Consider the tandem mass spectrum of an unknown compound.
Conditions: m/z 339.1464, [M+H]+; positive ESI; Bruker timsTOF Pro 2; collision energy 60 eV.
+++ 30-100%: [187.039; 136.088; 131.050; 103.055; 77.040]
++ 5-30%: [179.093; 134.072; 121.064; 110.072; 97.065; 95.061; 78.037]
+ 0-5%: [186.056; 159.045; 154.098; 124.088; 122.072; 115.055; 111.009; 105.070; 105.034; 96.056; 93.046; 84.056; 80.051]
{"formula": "C18H18N4O3", "groups": "amide; benzene ring; furan", "smiles": "Cc1nc2n(n1)CC(NC(=O)c1ccc(Oc3ccccc3)o1)CC2"}
